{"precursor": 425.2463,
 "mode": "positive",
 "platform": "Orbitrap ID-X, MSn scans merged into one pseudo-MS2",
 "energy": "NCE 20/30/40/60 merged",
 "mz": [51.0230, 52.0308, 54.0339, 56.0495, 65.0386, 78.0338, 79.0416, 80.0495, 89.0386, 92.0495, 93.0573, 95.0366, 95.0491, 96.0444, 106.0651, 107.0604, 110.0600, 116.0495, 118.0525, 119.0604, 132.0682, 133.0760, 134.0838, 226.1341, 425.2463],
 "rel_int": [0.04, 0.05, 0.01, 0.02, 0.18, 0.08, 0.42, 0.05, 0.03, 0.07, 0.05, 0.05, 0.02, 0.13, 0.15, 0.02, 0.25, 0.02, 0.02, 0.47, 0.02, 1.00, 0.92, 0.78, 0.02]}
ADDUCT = [M+H]+
FORMULA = C26H28N6
PRECURSOR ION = C26H29N6+
SMILES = c1ccc(CN(CCN(Cc2ccccn2)Cc2ccccn2)Cc2ccccn2)nc1
NAME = TPEN
